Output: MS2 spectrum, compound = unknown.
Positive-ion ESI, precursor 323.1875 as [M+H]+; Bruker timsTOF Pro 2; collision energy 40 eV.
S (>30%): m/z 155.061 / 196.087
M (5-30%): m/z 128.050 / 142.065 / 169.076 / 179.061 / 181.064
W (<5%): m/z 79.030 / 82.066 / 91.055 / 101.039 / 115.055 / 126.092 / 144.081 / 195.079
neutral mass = 322.1794
precursor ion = C19H23N4O+
fragments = 196.087 C12H10N3+; 169.076 C11H9N2+; 155.061 C10H7N2+
formula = C19H22N4O
rdbe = 11
groups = alcohol; tertiary amine; nitrile; benzene ring; pyrrolidine; pyrazole
smiles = Cc1nn(-c2ccccc2)c(CN2CCC3CCC(O)C32)c1C#N
